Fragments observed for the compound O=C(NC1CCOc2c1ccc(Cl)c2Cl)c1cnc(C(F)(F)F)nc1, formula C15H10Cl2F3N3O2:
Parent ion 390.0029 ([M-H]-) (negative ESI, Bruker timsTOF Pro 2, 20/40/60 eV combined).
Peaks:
147.017:38 160.956:25 185.952:6 190.023:5 234.028:2 241.978:5 262.023:5 290.018:2 298.000:10 325.995:19 361.971:69 390.003:100
Ion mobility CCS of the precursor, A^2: 182.3
